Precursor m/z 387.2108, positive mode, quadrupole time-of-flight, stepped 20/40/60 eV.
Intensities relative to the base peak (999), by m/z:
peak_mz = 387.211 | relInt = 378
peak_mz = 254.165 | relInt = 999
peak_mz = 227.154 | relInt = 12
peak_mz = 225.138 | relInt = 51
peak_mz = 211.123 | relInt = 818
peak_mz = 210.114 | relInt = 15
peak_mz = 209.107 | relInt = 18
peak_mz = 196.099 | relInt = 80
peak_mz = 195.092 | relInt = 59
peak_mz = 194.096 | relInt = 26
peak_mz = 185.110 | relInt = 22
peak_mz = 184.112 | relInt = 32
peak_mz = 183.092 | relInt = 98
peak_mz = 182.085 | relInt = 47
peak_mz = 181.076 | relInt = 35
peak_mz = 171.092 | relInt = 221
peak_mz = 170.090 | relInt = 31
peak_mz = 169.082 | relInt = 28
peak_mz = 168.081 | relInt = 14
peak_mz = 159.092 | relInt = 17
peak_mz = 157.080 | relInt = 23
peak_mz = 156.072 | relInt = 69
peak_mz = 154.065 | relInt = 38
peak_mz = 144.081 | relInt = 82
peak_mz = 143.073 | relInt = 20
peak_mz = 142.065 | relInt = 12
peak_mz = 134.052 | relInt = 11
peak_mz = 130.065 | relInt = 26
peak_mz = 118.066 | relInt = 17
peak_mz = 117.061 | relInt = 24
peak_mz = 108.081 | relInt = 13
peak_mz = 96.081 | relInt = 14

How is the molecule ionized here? [M+H]+
What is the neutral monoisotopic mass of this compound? 386.2031
Which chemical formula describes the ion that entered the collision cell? C20H25F2N6+
Which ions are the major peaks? 254.165 C16H20N3+; 211.123 C14H15N2+; 171.092 C11H11N2+
What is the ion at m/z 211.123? C14H15N2+
If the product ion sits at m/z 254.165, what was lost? C4H5F2N3
Molecular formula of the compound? C20H24F2N6
From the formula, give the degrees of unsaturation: 11
Detected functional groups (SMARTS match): tertiary amine; benzene ring; pyrazole
What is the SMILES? CC1(C)Cc2c(cnn2-c2ccccc2)CN(Cc2ncnn2CC(F)F)C1
